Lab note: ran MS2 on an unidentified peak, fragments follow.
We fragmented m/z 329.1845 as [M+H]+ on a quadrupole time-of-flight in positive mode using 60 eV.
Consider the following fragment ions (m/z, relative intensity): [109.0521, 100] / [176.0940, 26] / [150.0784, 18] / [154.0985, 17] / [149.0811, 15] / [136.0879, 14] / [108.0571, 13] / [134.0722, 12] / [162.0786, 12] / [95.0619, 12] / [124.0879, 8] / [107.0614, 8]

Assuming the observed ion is [M+H]+, M is 329.1845 - 1.0073 = 328.1772 Da.
34 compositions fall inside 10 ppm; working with C15H20N8O (+3.7 ppm; RDBE 10).
Assign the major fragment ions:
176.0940 C8H10N5+, loss of C7H11N3O
154.0985 C7H12N3O+, loss of C8H9N5
150.0784 C6H8N5+, loss of C9H13N3O
149.0811 C7H9N4+, loss of C8H12N4O
136.0879 C7H10N3+, loss of C8H11N5O
Q: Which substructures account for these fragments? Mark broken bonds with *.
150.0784 *N(*)c1cc(C)nc2ncnn12
136.0879 *CC(*)Cn1nc(C)nc1C
Everything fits Cc1cc(N2CCOC(Cn3nc(C)nc3C)C2)n2ncnc2n1, a C15H20N8O molecule.
